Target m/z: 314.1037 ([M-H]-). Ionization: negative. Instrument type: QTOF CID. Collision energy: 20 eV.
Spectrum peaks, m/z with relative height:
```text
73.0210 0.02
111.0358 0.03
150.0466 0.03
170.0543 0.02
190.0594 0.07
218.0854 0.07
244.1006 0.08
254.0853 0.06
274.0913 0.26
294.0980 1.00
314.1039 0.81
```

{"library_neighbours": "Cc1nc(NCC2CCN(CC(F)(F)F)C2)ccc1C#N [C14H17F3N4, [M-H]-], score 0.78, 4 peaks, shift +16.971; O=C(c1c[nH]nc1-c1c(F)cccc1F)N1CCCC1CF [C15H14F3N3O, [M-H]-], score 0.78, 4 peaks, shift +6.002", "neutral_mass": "315.1107", "formula": "C13H13F4N5", "precursor_ion": "C13H12F4N5-", "smiles": "C1(C(F)(F)F)CCc2nnc(CNc3cccc(F)n3)n2C1"}
